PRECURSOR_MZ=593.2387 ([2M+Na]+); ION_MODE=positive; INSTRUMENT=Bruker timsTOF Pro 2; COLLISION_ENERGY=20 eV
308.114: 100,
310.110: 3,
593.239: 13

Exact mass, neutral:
285.1244
Determine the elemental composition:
C13H20ClN3O2
